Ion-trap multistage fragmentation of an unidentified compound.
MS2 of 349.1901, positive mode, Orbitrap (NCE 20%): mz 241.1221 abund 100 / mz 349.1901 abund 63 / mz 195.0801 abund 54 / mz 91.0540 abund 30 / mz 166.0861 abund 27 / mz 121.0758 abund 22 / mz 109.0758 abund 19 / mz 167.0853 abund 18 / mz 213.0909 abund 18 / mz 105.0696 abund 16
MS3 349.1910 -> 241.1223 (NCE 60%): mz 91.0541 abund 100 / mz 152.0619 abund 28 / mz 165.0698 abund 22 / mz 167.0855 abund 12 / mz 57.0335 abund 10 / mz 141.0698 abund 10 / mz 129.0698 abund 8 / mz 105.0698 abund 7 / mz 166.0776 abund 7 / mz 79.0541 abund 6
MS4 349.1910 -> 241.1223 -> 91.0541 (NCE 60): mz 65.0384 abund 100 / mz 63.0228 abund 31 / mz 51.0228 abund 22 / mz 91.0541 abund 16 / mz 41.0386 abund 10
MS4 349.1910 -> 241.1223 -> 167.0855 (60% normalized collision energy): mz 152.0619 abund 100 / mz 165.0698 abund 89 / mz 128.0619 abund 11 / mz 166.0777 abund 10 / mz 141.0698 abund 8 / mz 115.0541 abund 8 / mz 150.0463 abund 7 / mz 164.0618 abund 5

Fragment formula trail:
C22H25N2O2+ -(C6H8N2)-> C16H17O2+ -(C9H10O2)-> C7H7+
C22H25N2O2+ -(C6H8N2)-> C16H17O2+ -(C3H6O2)-> C13H11+
Which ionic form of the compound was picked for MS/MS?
[M+H]+
Anyone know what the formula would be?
C22H24N2O2
Predicted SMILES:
CCOc1cccc(CNCc2ccccn2)c1OCc1ccccc1
